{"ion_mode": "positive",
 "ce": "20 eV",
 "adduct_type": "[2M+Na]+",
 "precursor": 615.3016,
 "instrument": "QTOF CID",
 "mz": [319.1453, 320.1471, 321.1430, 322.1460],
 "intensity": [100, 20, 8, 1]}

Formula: C15H24N2O2S
Precursor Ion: C30H48N4NaO4S2+
